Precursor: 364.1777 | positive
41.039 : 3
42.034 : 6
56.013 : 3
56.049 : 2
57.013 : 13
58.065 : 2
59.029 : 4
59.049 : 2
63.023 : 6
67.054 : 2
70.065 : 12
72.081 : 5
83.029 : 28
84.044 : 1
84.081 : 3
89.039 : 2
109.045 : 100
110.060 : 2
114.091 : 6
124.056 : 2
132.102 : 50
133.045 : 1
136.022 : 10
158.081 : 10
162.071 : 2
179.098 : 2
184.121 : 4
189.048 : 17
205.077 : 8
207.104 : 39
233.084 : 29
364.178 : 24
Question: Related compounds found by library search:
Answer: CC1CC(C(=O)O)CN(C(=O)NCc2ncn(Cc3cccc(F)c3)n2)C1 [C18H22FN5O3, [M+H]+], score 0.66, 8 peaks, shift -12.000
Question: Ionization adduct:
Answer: [M+H]+
Question: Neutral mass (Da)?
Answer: 363.1707
Question: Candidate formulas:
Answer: C17H22FN5O3 (-0.7 ppm), C9H24ClF2N9O2 (-1.5 ppm), C11H23FN9O2P (+2.2 ppm); 28 CHNOPSFCl formulas within 5 ppm
Question: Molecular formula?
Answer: C17H22FN5O3
Question: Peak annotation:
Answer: 233.084 C11H10FN4O+; 207.104 C10H12FN4+; 158.081 C7H12NO3+; 132.102 C6H14NO2+; 114.091 C6H12NO+; 109.045 C7H6F+; 70.065 C4H8N+; 42.034 C2H4N+
Question: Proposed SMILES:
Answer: Cc1c(NC(=O)N2CC(C)OC(CO)C2)nnn1Cc1cccc(F)c1
Question: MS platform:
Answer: Orbitrap ID-X, MSn scans merged into one pseudo-MS2
Question: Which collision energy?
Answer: merged NCE 20/30/40/60
